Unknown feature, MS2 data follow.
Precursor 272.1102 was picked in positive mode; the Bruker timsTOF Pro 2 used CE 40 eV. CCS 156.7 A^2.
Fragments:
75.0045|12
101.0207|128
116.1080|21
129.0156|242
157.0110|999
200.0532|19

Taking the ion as [M+H]+, the neutral mass is 272.1102 - 1.0073 = 271.1029 Da.
Only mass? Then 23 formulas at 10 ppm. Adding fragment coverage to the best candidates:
C8H13N7O4 +0.1 ppm, 100%
C10H16F3NO4 -0.8 ppm, 100%
C13H15F2NO3 +3.4 ppm, 100%
Same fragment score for C13H15F2NO3 and C8H13N7O4; reported formula C13H15F2NO3 (error +3.4 ppm, RDBE 6).
Fragment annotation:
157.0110 C7H3F2O2+, loss of C6H13NO
129.0156 C6H3F2O+, loss of C7H13NO2
101.0207 C5H3F2+, loss of C8H13NO3
Fragment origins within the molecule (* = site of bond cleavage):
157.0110 *C(=O)c1cc(F)c(O)c(F)c1
129.0156 *c1cc(F)c(O)c(F)c1
Hence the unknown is CC1CCOCCN1C(=O)c1cc(F)c(O)c(F)c1, corresponding to C13H15F2NO3.
Spatial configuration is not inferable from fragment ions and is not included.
